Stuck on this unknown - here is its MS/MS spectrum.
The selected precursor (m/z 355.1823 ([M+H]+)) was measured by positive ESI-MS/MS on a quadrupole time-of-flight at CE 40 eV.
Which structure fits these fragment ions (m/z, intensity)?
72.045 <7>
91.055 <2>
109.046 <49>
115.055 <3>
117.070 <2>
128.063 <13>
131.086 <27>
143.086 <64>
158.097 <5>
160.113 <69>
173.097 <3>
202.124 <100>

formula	C21H23FN2O2
smiles	CC(=O)N1CCC(C(=O)NCc2ccc(F)cc2)(c2ccccc2)CC1
name	1-acetyl-N-[(4-fluorophenyl)methyl]-4-phenylpiperidine-4-carboxamide
